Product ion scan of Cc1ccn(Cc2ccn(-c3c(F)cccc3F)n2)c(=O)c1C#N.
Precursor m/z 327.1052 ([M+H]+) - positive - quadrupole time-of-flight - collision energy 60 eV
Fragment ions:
mid (5-30%): m/z 193.058 [C10H7F2N2+]	173.052	166.047	152.031	148.032	147.036	126.031	113.020 [C6H3F2+]	100.019
high (30-100%): m/z 153.039	140.031	120.025
CCS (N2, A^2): 171.2
